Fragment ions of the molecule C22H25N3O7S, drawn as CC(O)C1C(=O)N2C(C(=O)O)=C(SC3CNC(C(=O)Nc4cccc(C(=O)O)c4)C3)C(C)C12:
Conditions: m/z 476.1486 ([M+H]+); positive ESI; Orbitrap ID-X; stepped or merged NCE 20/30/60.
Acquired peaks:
68.0493	100	C4H6N+
70.0650	13	C4H8N+
81.0575	8	C5H7N+
100.0215	13	C4H6NS+
112.0216	17	C5H6NS+
114.0370	47	C5H8NS+
120.0443	10	C7H6NO+
122.0961	14	C8H12N+
164.0529	10	C9H10NS+
181.0792	15	C9H13N2S+
200.0734	9	C9H14NO2S+
207.0579	7	C10H11N2OS+
233.0919	27	C12H13N2O3+
235.1072	9	C12H15N2O3+
346.1218	12	C17H20N3O3S+
